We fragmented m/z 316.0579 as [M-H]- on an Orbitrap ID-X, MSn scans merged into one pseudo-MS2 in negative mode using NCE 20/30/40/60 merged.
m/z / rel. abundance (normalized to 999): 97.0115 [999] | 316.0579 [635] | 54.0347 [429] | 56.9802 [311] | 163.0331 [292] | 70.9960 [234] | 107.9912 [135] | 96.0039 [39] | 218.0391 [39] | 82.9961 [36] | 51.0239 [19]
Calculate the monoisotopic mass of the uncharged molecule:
317.0657
Determine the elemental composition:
C15H15N3OS2
What's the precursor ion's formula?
C15H14N3OS2-
Single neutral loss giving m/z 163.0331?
C7H7NOS
Structure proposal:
c1(C(=O)NCc2cc(-c3cccs3)nn2C)cc(C)cs1
